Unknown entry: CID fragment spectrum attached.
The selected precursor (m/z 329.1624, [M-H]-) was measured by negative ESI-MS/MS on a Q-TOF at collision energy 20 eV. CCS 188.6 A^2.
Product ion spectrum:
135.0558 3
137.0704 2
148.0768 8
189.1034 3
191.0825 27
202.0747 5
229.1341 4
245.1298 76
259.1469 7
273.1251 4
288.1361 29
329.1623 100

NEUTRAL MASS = 330.1692
PRECURSOR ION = C17H21N4O3-
FRAGMENTS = 245.1298 C14H17N2O2-, 191.0825 C10H11N2O2-, 148.0768 C9H10NO-
FORMULA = C17H22N4O3
RDBE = 9
GROUPS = amide, benzene ring
SMILES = CCC(=O)Nc1cccc(C(=O)NC(c2nc(C)no2)C(C)C)c1
